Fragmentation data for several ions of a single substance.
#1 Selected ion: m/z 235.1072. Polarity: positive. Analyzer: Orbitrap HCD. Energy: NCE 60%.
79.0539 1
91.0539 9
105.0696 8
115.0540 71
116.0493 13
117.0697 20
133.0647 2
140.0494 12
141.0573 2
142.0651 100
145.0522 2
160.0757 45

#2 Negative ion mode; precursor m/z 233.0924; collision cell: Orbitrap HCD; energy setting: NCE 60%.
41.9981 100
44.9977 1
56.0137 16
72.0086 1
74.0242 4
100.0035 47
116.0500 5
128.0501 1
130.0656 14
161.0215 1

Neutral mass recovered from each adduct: 234.0999 from 235.1072 as [M+H]+, 234.0997 from 233.0924 as [M-H]-.
formula	C12H14N2O3
fragments	from the [M-H]- precursor, 130.0656 C9H8N-, 116.0500 C8H6N-, 100.0035 C3H2NO3-, 56.0137 C2H2NO-, 41.9981 CNO-
smiles	C(=O)(NCC(=O)O)N1CCc2ccccc2C1
name	2-[(1,2,3,4-tetrahydroisoquinoline-2-carbonyl)amino]acetic acid
